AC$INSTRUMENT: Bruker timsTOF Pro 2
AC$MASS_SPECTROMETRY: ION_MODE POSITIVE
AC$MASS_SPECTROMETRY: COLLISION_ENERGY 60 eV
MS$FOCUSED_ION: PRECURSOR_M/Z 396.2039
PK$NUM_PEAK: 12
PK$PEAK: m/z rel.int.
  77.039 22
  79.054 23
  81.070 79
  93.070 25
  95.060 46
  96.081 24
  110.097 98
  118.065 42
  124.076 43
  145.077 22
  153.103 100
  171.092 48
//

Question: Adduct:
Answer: [M+H]+
Question: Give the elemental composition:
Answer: C21H25N5O3
Question: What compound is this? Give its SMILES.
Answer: Cc1nn(-c2ccccc2)c(C)c1NC(=O)CN1C(=O)NC2(CCCCC2)C1=O
Question: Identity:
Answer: N-(3,5-dimethyl-1-phenyl-1H-pyrazol-4-yl)-2-{2,4-dioxo-1,3-diazaspiro[4.5]decan-3-yl}acetamide
